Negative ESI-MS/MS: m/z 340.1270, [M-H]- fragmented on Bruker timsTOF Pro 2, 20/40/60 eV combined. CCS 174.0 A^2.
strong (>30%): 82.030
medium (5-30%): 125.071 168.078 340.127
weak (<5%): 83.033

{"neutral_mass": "341.1351", "precursor_ion": "C16H17F3N3O2-", "fragments": "168.078 C7H10N3O2-; 125.071 C6H9N2O-", "formula": "C16H18F3N3O2", "rdbe": "8", "groups": "urea, benzene ring, trifluoromethyl", "smiles": "Cc1cc(CN(C)C(=O)NC(Cc2ccccc2)C(F)(F)F)no1"}
